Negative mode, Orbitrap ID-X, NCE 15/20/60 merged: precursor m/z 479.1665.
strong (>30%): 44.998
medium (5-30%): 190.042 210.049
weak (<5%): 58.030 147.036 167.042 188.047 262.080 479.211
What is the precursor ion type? [M+HCOO]-
Molecular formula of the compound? C22H27FN2O4S
Structure, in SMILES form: C1CN(S(=O)(=O)c2cccc(C(=O)N(C)CC)c2)CCC1(O)Cc1ccccc1F
